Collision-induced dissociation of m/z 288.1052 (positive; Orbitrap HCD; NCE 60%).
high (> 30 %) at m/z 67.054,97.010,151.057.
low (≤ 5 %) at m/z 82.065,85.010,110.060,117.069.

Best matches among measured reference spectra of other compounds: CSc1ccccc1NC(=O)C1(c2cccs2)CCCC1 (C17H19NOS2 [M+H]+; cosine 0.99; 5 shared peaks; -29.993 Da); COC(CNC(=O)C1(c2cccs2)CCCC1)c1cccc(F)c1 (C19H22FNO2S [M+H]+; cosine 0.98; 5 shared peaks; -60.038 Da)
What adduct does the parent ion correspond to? [M+H-H2O]+
Which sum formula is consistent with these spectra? C16H19NO3S
Fragment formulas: 151.057 C9H11S+; 97.010 C5H5S+; 85.010 C4H5S+; 67.054 C5H7+
Annotated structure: O=C(NCC(O)c1ccoc1)C1(c2cccs2)CCCC1
